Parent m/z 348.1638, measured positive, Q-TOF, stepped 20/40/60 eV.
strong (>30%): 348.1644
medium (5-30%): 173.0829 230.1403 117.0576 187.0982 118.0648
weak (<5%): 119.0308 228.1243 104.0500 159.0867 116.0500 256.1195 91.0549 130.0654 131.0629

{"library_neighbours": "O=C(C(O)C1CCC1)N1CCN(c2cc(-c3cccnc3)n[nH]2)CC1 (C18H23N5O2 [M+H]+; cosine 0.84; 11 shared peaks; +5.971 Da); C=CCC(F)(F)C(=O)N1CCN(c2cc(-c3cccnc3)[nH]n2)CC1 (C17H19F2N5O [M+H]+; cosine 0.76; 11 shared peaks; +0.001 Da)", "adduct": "[M+H]+", "neutral_mass": "347.1558", "formula": "C17H19F2N5O", "fragments": "230.1403 C12H16N5+; 187.0982 C10H11N4+; 118.0648 C8H8N+", "smiles": "O=C(C1CC1C(F)F)N1CCN(c2cc(-c3cccnc3)n[nH]2)CC1", "name": "1-[(1S,2S)-2-(difluoromethyl)cyclopropanecarbonyl]-4-[3-(pyridin-3-yl)-1H-pyrazol-5-yl]piperazine"}
